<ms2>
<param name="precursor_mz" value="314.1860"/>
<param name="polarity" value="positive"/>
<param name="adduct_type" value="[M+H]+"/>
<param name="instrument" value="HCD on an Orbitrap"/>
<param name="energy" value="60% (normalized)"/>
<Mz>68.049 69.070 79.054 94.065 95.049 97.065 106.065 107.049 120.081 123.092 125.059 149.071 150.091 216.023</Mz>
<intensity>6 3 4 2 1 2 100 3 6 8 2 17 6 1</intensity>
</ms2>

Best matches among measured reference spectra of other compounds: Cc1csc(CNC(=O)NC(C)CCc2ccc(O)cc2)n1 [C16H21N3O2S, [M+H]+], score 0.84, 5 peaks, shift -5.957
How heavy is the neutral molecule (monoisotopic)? 313.1790
Neutral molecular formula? C18H23N3O2
Neutral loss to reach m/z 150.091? C9H12N2O
What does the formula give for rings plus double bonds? 9
SMILES: O=C(CC1(n2cccc2)CCOCC1)NCCc1ccccn1
Name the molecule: EiM08-39196
